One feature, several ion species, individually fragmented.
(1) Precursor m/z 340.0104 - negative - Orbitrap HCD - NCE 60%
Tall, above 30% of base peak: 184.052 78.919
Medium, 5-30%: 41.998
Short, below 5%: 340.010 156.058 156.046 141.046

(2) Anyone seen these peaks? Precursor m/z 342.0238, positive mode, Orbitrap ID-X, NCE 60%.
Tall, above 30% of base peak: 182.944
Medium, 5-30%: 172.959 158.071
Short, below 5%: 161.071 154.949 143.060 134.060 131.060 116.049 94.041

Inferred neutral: 341.0177 from 340.0104 as [M-H]-; 341.0165 from 342.0238 as [M+H]+
FORMULA: C16H12BrN3O
FRAGMENTS: from the [M-H]- precursor, 184.052 C10H6N3O-; 141.046 C9H5N2-; 78.919 Br-; 41.998 CNO-
SMILES: c1cc(NC(=O)c2ccc(Br)cc2)ccc1-c1ccn[nH]1
